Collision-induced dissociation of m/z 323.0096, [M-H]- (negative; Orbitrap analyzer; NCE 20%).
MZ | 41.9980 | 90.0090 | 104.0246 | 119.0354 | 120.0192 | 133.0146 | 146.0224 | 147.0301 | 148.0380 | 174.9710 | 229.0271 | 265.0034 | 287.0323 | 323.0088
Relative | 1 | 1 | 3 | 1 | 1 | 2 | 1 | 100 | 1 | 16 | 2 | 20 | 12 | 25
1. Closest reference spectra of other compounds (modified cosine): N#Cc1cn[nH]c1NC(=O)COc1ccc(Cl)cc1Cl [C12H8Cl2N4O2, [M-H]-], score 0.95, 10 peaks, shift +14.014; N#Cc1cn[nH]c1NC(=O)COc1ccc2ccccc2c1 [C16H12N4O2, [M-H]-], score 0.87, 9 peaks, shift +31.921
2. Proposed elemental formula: C13H10Cl2N4O2
3. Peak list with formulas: 287.0323 C13H8ClN4O2-, 265.0034 C11H7Cl2N4-, 147.0301 C6H3N4O-
4. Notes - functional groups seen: amide; nitrile; benzene ring; pyrazole; aryl chloride
5. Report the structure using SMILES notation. Cc1cc(Cl)cc(Cl)c1OCC(=O)Nc1[nH]ncc1C#N
6. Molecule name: N-(4-cyano-1H-pyrazol-5-yl)-2-(2,4-dichloro-6-methylphenoxy)acetamide
